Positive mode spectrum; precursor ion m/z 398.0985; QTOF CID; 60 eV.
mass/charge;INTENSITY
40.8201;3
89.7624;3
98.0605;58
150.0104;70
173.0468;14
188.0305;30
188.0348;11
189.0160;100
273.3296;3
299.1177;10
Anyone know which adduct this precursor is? [M+NH4]+. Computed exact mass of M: 380.0654. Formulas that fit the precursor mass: C15H17ClN6S2 (+0.6 ppm), C14H19Cl2FN4OS (+1.6 ppm), C14H15F3N2O5S (-1.8 ppm); 190 CHNOPSFCl formulas within 10 ppm. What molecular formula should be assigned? C14H15F3N2O5S. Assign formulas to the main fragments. 189.0160 C8H4F3O2+, 98.0605 C5H8NO+. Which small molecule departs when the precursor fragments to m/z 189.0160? C6H15N3O3S. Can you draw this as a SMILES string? CC1(CNS(=O)(=O)c2ccc(C(=O)O)c(C(F)(F)F)c2)CCC(=O)N1.
